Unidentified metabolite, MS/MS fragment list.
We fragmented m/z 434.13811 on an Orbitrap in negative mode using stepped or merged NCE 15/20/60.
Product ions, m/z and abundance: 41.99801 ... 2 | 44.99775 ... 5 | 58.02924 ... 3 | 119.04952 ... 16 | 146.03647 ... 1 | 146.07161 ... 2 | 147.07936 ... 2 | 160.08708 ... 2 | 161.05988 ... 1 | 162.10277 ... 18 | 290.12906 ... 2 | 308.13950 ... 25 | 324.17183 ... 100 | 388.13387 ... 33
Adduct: [M+HCOO]-
Formula: C19H23N3O4S
Smiles: c1cc(OC)ccc1CCC(=O)Nc1cc2c(cc1C)N(C)S(=O)(=O)N2C
